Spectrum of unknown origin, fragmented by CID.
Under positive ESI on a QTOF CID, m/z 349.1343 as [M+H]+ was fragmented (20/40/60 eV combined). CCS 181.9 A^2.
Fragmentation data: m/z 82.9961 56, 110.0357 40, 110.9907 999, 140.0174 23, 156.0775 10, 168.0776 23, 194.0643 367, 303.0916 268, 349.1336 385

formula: C16H20N4O3S
smiles: CCOC(=O)c1c[nH]n(C2CCN(C(=O)c3ccsc3)CC2)c1=N
name: ethyl 3-imino-2-[1-(thiophene-3-carbonyl)piperidin-4-yl]-2,3-dihydro-1H-pyrazole-4-carboxylate
